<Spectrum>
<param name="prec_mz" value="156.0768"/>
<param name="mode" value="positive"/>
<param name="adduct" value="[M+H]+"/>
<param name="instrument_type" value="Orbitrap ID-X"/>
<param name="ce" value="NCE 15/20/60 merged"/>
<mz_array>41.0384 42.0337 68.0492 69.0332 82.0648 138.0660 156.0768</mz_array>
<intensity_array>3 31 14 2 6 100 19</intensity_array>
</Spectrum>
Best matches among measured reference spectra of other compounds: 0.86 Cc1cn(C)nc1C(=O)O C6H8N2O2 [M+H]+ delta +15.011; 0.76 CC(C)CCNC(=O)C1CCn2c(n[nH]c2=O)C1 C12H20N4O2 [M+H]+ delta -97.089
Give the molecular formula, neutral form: C6H9N3O2
Formula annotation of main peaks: 138.0660 C6H8N3O+
What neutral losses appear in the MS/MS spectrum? H2O (water) to 138.0660
Annotation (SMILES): Cn1cc(CCC(=O)O)nn1
